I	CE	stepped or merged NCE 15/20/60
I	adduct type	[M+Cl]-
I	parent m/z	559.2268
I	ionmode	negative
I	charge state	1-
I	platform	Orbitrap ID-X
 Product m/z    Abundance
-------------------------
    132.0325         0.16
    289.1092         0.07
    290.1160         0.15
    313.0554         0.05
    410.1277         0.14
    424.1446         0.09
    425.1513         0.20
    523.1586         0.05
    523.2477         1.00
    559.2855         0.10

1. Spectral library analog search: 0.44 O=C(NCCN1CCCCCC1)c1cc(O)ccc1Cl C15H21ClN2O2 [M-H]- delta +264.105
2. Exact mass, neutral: 524.2570
3. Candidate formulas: C17H41ClN6O10 (+0.2 ppm), C27H36N6O3S (+0.8 ppm), C24H43ClFN2O5P (-1.6 ppm); 148 CHNOPSFCl formulas within 5 ppm
4. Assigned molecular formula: C27H36N6O3S
5. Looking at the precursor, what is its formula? C27H36ClN6O3S-
6. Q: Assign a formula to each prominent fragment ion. 523.2477 C27H35N6O3S-; 424.1446 C21H22N5O3S-; 289.1092 C17H13N4O-
7. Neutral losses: ClH (hydrogen chloride) to 523.2477
8. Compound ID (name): Fedratinib
9. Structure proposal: Cc1cnc(Nc2ccc(OCCN3CCCC3)cc2)nc1Nc1cccc(S(=O)(=O)NC(C)(C)C)c1
